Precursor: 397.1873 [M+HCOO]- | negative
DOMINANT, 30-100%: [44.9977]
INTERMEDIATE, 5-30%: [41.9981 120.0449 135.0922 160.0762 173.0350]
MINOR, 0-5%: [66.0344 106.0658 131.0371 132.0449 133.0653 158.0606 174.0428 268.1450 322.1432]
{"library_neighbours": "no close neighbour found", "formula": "C20H24N4O2", "fragments": "173.0350 C9H5N2O2-, 160.0762 C10H10NO-, 135.0922 C8H11N2-, 120.0449 C7H6NO-, 41.9981 CNO-", "diagnostic_ions": "41.9981 = cyanate", "groups": "amide; benzene ring; pyrazole", "smiles": "Cn1nc2c(c1CNC(=O)c1cccc(C(=O)NC3CC3)c1)CCCC2", "instrument": "Orbitrap ID-X", "collision_energy": "NCE 60"}
